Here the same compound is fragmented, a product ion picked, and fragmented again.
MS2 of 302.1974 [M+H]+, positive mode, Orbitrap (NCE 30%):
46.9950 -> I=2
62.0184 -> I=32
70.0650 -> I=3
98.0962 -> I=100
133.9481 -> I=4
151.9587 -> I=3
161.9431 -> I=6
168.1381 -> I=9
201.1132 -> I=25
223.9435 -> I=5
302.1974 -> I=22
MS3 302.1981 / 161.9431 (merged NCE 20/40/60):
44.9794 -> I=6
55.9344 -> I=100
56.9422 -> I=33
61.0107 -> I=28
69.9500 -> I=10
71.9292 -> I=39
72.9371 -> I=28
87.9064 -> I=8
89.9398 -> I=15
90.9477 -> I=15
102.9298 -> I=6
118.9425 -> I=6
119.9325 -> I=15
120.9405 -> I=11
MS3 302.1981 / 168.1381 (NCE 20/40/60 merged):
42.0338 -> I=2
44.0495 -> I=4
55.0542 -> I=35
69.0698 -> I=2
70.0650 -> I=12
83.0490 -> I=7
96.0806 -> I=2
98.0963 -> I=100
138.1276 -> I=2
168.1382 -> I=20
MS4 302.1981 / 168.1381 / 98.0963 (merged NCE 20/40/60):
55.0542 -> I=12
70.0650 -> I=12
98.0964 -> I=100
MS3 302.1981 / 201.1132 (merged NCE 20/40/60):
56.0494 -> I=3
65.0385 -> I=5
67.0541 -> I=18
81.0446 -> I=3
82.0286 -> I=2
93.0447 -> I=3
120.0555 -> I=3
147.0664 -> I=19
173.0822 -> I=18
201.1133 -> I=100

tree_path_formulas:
C16H24N5O+, minus C6H6N4 gives C10H18NO+, minus C4H6O gives C6H12N+
C16H24N5O+, minus C5H11NO gives C11H13N4+
- Write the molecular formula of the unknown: C16H23N5O
- SMILES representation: c1cc2c(NC3CCN(CC4CCOC4)CC3)ncnn2c1
